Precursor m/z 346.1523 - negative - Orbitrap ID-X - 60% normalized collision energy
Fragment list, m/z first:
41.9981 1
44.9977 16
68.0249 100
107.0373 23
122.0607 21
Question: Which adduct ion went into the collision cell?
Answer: [M+HCOO]-
Question: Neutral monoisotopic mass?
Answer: 301.1539
Question: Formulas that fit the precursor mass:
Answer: C7H21ClFN9O (-0.2 ppm), C15H19N5O2 (+0.7 ppm), C11H24FNO7 (+1.4 ppm), C10H22F3N5S (-2.3 ppm); 10 CHNOPSFCl formulas within 5 ppm
Question: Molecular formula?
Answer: C15H19N5O2
Question: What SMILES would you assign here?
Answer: COc1cccc(NC(=O)N2CCCC2Cn2cncn2)c1
